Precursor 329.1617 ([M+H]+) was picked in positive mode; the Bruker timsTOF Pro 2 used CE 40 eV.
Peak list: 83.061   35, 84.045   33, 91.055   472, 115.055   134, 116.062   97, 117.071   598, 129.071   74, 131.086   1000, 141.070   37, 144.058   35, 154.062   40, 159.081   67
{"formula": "C17H20N4O3", "name": "3-(2-{2-[(1S,2R)-2-phenylcyclopropyl]acetamido}propan-2-yl)-1,2,4-oxadiazole-5-carboxamide", "smiles": "CC(C)(NC(=O)CC1CC1c1ccccc1)c1noc(C(N)=O)n1"}
